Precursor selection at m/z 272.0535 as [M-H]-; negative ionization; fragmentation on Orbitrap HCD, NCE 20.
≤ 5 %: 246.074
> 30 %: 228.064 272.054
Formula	C12H10F3NO3
Neutral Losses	CO2 (carbon dioxide) to 228.064
Groups	carboxylic acid; lactam; benzene ring; trifluoromethyl
Smiles	O=C(O)c1cc(N2CCCC2=O)cc(C(F)(F)F)c1
